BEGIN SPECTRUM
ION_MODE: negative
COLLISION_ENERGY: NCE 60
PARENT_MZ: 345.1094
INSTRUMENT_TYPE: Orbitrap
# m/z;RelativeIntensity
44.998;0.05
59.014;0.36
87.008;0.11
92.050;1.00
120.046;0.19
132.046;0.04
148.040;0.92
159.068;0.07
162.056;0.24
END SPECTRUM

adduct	[M+HCOO]-
formula	C16H16N2O4
name	2,3-dihydroxy-N,N'-diphenylbutanediamide
smiles	O=C(Nc1ccccc1)C(O)C(O)C(=O)Nc1ccccc1
